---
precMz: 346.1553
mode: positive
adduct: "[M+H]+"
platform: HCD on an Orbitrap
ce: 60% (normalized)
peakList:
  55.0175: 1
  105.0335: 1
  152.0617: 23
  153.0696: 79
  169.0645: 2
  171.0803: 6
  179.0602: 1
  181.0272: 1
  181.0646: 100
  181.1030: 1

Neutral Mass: 345.1477
Formula: C21H19N3O2
Groups: amide; benzene ring
Smiles: O=C(c1ccc(-c2ccccc2)cc1)N1CC(c2nc(C3CC3)no2)C1
